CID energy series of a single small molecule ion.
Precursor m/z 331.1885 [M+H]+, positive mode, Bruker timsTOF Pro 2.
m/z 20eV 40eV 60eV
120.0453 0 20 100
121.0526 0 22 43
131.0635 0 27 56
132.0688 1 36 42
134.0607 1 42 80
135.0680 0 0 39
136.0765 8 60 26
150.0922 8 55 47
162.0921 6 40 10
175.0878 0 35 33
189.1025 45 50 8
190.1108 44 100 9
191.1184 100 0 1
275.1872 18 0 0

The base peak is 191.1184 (C11H15N2O+) when the collision energy is low and 120.0453 (C7H6NO+) when it is high.
FRAGMENTS: 191.1184 C11H15N2O+; 190.1108 C9H12N5+; 189.1025 C11H13N2O+; 175.0878 C10H11N2O+; 162.0921 C10H12NO+; 150.0922 C9H12NO+; 136.0765 C8H10NO+; 134.0607 C8H8NO+
FORMULA: C16H22N6O2
SMILES: CCc1nnnn1CC(=O)N1CCN(c2ccccc2OC)CC1
